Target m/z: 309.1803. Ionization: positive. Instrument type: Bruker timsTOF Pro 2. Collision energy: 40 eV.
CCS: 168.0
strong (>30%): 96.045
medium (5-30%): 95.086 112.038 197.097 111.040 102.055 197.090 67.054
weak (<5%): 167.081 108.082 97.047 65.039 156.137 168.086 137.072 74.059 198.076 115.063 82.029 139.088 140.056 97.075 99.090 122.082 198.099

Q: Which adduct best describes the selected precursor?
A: [M+H]+
Q: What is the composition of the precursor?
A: C16H25N2O4+
Q: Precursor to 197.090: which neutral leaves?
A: C7H12O
Q: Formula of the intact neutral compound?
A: C16H24N2O4
Q: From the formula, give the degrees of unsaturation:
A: 6
Q: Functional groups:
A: amide; morpholine
Q: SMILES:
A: Cc1cc(COCC(=O)N2CCOCC23CCCCC3)no1
